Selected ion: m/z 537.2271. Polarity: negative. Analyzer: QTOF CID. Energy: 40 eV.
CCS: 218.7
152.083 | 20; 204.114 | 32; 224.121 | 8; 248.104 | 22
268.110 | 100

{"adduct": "[2M-H]-", "formula": "C12H16FN3O3", "smiles": "CCCn1cc(C(=O)N2CCC(F)(C(=O)O)C2)cn1", "name": "3-fluoro-1-(1-propyl-1H-pyrazole-4-carbonyl)pyrrolidine-3-carboxylic acid"}
